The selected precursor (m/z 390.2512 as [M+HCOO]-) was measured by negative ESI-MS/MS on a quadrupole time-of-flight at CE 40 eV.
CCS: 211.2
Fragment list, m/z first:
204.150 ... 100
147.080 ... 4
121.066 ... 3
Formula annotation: C19H31N5O
Which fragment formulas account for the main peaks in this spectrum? 204.150 C12H18N3-
Give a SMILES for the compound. Cc1cc(NC(=O)NCC2CCCNC2)cnc1N1CCCCC1C
